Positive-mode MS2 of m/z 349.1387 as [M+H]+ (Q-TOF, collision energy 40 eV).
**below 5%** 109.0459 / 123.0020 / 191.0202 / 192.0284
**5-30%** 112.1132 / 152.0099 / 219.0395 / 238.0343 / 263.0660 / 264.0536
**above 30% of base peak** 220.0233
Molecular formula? C18H21FN2O2S. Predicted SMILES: c1sc(Cc2cccc(F)c2)nc1C(=O)N1CCOC(C)(C)C1C.
